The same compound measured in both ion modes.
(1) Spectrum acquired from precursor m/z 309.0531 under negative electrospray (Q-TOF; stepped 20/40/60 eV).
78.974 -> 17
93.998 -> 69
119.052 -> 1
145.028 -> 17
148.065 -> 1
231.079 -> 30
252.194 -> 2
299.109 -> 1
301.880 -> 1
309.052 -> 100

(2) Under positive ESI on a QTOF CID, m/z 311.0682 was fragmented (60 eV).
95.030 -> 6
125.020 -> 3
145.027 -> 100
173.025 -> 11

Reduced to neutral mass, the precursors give 310.0604 from 309.0531 as [M-H]-; 310.0609 from 311.0682 as [M+H]+.
Write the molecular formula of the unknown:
C11H13F3N2O3S
Formula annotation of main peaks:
from the [M-H]- precursor, 145.028 C7H4F3-, 93.998 CH4NO2S-, 78.974 HNO2S-
Proposed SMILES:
FC(F)(F)c1ccc(C(=O)NCCNS(C)(=O)=O)cc1
